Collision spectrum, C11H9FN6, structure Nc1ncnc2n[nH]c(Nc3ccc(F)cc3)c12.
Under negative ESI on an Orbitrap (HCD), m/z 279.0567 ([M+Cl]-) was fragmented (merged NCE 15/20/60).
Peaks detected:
50.0031 27
94.0406 27
110.0407 34 C6H5FN-
135.0360 103
161.0518 26
186.0468 22
216.0686 201
243.0791 999 C11H8FN6-
279.0558 36
